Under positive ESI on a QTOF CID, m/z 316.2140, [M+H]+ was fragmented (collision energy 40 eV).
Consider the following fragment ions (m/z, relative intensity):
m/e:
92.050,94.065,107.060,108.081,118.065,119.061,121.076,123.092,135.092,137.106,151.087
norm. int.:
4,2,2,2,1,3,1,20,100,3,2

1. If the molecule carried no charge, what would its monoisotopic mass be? 315.2059
2. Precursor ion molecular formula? C17H26N5O+
3. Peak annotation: 135.092 C8H11N2+; 123.092 C7H11N2+; 92.050 C6H6N+
4. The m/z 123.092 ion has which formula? C7H11N2+
5. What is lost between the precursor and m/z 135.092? C9H15N3O
6. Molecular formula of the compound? C17H25N5O
7. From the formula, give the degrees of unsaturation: 8
8. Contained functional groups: secondary amine, pyridine, pyrazole
9. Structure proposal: CN(C)c1ccncc1CNCC1CCCOC1c1cn[nH]c1
